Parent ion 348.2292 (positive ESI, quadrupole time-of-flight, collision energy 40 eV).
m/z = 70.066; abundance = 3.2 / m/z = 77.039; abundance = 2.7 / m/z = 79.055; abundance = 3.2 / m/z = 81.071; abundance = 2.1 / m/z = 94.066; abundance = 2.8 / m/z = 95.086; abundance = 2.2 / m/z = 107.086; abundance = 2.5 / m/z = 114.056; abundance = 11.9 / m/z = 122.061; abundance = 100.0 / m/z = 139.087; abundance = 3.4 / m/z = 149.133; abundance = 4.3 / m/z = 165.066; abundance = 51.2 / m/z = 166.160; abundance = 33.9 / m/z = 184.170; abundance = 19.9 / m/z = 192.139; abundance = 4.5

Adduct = [M+H]+
Formula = C19H29N3O3
Smiles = COc1cccc(CNC(=O)N2CCCC2C2CC(C)CCC2O)n1
